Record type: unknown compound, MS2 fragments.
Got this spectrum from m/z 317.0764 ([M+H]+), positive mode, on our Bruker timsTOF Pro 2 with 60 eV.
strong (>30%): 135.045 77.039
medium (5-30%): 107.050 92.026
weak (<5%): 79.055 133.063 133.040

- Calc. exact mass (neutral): 316.0682
- PRECURSOR_FORMULA: C16H14FN2O2S+
- Formula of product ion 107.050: C7H7O+
- Predicted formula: C16H13FN2O2S
- Anyone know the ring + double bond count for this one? 11
- Structure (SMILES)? COc1ccc(-c2nnc(CSc3ccc(F)cc3)o2)cc1
